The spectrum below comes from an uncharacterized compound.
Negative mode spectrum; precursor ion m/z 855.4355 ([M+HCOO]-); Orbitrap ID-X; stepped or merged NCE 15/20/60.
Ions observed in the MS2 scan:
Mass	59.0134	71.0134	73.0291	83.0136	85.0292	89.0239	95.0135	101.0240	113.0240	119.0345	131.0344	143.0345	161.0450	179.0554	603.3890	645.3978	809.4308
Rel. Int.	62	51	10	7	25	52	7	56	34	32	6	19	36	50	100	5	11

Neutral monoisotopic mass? 810.4402
State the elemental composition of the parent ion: C43H67O17-
Peak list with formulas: 603.3890 C35H55O8-, 179.0554 C6H11O6-, 161.0450 C6H9O5-, 113.0240 C5H5O3-, 101.0240 C4H5O3-, 89.0239 C3H5O3-, 71.0134 C3H3O2-, 59.0134 C2H3O2-
What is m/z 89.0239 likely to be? C3H5O3-
The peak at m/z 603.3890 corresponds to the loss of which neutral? C8H12O9
Any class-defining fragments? 113.0240 = hexuronic-acid or hexose ring fragment; 59.0134 = acetate or sugar cross-ring ion
What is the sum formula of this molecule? C42H66O15
RDBE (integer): 10
What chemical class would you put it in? Lipids and lipid-like molecules > Prenol lipids > Terpene glycosides
Pathway/superclass/class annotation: Terpenoids > Triterpenoids > Ursane and Taraxastane triterpenoids
Which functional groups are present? carboxylic acid; ester; alcohol; glycoside
Write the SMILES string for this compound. CC1CCC2(C(=O)OC3OC(CO)C(O)C(O)C3O)CCC3(C(=O)O)C(=CCC4C5(C)CCC(OC6OC(CO)C(O)C(O)C6O)C(C)(C)C5CCC43C)C2C1C
It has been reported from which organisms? Tetraena coccinea, Tetraena gaetula, Guettarda platypoda and 2 more
